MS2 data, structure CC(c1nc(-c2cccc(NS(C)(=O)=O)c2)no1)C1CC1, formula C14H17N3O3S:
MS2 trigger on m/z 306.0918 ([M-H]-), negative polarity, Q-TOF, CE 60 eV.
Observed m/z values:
- Strong (30-100%): 137.0719 [C7H9N2O-]
- Medium (5-30%): 104.0378 [C6H4N2-] / 117.0452 [C7H5N2-] / 131.0492 / 136.0767
- Weak (0-5%): 115.0300 [C7H3N2-] / 116.0376 [C7H4N2-] / 130.0407 [C7H4N3-]
CCS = 181.2
